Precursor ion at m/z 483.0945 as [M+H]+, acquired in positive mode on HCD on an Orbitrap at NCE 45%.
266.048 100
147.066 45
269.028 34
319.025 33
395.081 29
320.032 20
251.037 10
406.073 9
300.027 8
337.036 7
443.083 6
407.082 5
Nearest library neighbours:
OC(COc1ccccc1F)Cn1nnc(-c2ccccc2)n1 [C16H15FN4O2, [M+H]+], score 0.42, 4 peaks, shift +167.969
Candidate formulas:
C17H20FN8O2PS2 (0.0 ppm), C24H17F6O2P (+0.4 ppm), C23H14ClF3N6O (+0.5 ppm); 245 CHNOPSFCl formulas within 5 ppm
Deduce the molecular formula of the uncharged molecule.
C23H14ClF3N6O
Q: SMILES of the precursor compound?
n1cccc2ncnc(NC(c3cc4cccc(Cl)c4nc3-c3ccc[n+]([O-])c3)C(F)(F)F)c12
Which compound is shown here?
Seletalisib
